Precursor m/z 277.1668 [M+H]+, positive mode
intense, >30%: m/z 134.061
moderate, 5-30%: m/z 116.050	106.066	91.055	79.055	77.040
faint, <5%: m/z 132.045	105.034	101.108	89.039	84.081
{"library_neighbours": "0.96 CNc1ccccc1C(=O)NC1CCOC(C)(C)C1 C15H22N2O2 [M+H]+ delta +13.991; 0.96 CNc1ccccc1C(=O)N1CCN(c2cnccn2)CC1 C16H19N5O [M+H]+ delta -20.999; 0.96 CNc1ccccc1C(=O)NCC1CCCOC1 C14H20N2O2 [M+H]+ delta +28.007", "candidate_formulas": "C11H21FN4O3 (-0.9 ppm), C12H25N2O3P (-2.7 ppm), C14H20N4O2 (+3.3 ppm), C14H28OS2 (+4.9 ppm), C9H18F2N8 (-9.9 ppm); 10 CHNOPSFCl formulas within 10 ppm", "formula": "C14H20N4O2", "diagnostic_ions": "77.040 = phenyl", "rdbe": "7", "name": "{1-[2-(methylamino)benzoyl]piperidin-4-yl}urea", "smiles": "CNc1ccccc1C(=O)N1CCC(NC(N)=O)CC1", "instrument": "Bruker timsTOF Pro 2", "collision_energy": "40 eV", "ccs": "159.5"}
